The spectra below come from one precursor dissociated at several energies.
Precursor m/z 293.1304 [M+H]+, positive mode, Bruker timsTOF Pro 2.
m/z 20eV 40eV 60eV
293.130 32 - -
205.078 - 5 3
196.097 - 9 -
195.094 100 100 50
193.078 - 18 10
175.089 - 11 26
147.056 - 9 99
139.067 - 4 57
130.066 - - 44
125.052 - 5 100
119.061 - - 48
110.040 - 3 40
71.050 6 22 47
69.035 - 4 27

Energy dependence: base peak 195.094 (C10H12FN2O+) at low CE -> 125.052 (C6H6FN2+) at high CE.
- Which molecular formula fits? C15H17FN2O3
- Elucidated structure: O=C(Nc1ccc(N2CCCC2=O)c(F)c1)C1CCCO1
